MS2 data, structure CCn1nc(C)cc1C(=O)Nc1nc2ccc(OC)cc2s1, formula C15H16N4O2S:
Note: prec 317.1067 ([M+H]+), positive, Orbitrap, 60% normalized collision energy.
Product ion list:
No.  ProductMz  Height (%)
1  127.050  100
2  109.039  56
3  137.071  34
4  53.038  7
5  207.023  7
6  191.999  7
7  83.060  5
8  109.076  4
9  54.034  2
10  179.027  2
11  111.091  2
12  164.004  2
